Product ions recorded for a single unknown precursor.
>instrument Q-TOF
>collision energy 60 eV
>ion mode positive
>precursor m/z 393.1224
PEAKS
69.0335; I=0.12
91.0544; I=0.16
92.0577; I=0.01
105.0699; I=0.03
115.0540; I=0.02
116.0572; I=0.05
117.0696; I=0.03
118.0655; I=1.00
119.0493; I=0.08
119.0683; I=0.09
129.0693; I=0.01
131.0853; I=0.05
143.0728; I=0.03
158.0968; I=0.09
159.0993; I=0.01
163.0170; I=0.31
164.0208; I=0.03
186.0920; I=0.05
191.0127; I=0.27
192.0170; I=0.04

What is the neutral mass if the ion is [M+H]+? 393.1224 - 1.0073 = 392.1151 Da.
Of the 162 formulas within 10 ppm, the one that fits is C20H16F4N2O2 (+0.8 ppm, RDBE 12).
Sub-formulas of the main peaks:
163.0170 C7H3F4+, loss of C13H14N2O2
158.0968 C11H12N+, loss of C9H5F4NO2
118.0655 C8H8N+, loss of C12H9F4NO2
91.0544 C7H7+, loss of C13H10F4N2O2
Verdict: 3-fluoro-N-{2-[2-(4-methylphenyl)-1,3-oxazol-4-yl]ethyl}-4-(trifluoromethyl)benzamide, formula C20H16F4N2O2, SMILES Cc1ccc(-c2nc(CCNC(=O)c3ccc(C(F)(F)F)c(F)c3)co2)cc1.
